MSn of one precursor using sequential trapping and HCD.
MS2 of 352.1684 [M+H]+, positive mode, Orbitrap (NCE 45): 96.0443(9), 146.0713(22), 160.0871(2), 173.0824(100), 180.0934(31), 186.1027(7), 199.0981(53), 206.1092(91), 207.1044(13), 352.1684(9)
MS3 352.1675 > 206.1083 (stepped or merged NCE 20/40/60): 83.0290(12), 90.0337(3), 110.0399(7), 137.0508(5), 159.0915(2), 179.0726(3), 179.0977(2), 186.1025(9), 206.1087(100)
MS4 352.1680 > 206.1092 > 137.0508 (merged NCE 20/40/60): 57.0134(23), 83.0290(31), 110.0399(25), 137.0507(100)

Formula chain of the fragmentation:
C18H19FN7+ -(C7H6N4)-> C11H13FN3+ -(C4H7N)-> C7H6FN2+
{"formula": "C18H18FN7", "smiles": "n1cnc2cnccc2c1N1CCN(c2ncnc(C3CC3)c2F)CC1"}
